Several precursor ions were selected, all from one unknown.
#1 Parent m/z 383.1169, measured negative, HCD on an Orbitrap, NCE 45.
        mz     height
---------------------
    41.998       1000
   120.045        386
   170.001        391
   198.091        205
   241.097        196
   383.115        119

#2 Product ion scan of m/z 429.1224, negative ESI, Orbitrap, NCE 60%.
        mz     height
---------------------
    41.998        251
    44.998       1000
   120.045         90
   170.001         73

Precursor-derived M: 384.1242 from 383.1169 as [M-H]-; 384.1242 from 429.1224 as [M+HCOO]-.
Proposed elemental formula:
C21H21ClN2O3
Annotated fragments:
from the [M+HCOO]- precursor, 170.001 C7H5ClNO2-, 120.045 C7H6NO-, 41.998 CNO-
Structure, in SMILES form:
COc1cc(Cl)ccc1C(=O)N1CC2CC(NC(=O)c3ccccc3)C1C2
